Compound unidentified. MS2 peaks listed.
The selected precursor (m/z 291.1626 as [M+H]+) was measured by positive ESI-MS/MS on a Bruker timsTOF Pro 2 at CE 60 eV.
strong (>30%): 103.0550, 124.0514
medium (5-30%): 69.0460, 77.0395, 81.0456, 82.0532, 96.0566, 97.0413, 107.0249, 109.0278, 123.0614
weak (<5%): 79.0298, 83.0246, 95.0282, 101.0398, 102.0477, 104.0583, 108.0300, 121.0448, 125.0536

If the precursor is [M+H]+, then M = 291.1626 - 1.0073 = 290.1553 Da.
With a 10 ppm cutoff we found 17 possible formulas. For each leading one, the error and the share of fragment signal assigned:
C12H20F2N4O2 -0.4 ppm, 71%
C15H19FN4O +3.6 ppm, 86%
C12H23FN4OS -8.1 ppm, 67%
C8H16F2N10 +8.9 ppm, 43%
C10H22N6O2S +9.7 ppm, 64%
Fragments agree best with C15H19FN4O, which has 8 rings plus double bonds and a +3.6 ppm error.
Interpretation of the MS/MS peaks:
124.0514 C5H6N3O+, loss of C10H14FN
109.0278 C4H3N3O+, loss of C11H17FN
107.0249 C5H3N2O+, loss of C10H17FN2
82.0532 C4H6N2+, loss of C11H14FN2O
69.0460 C3H5N2+, loss of C12H15FN2O
Substructure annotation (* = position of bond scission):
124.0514 *C(=O)Nc1cnn(C)c1
109.0278 *C(=O)Nc1cnn(*)c1
82.0532 *c1cnn(C)c1
69.0460 *c1cnn(*)c1
Everything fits CCN(C(=O)Nc1cnn(C)c1)C(C)c1ccc(F)cc1, a C15H19FN4O molecule.
